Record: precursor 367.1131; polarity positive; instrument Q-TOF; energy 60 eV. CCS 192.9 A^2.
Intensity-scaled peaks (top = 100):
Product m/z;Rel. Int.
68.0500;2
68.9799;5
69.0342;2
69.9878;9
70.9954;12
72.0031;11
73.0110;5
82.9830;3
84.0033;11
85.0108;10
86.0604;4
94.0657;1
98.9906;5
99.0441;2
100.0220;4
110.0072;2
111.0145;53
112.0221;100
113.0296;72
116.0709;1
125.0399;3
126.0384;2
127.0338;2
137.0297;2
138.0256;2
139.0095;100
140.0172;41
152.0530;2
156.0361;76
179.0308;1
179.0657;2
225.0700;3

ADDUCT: [M+H]+
NEUTRAL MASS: 366.1050
PRECURSOR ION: C17H20FN2O4S+
FRAGMENTS: 113.0296 C5H7NS+, 112.0221 C5H6NS+, 100.0220 C4H6NS+, 86.0604 C4H8NO+
FORMULA: C17H19FN2O4S
RDBE: 9
GROUPS: amide; alcohol; benzene ring; thiazole; aryl fluoride
SMILES: Cc1nc(COc2ccc(F)cc2)sc1C(=O)NC1(CO)CCOC1
